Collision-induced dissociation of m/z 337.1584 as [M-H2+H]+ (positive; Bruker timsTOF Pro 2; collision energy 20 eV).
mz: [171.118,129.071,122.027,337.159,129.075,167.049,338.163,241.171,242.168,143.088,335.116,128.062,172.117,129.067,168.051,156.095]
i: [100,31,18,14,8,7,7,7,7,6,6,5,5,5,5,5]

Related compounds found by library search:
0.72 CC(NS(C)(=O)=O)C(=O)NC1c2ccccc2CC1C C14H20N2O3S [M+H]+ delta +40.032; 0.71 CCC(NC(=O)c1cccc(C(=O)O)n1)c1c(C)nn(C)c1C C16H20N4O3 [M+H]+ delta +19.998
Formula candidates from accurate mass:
C17H26N2O3S (+1.1 ppm), C17H24ClFN4 (-1.7 ppm), C17H23FN2O4 (+7.7 ppm); 42 CHNOPSFCl formulas within 10 ppm
What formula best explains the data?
C17H26N2O3S
Best-matching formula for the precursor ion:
C17H25N2O3S+
Main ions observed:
241.171 C16H21N2+, 171.118 C13H15+, 167.049 C4H11N2O3S+, 129.071 C10H9+, 122.027 C3H8NO2S+
Proposed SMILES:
CC(C)C1CC(CNC(=O)CN(C)S(C)(=O)=O)c2ccccc21
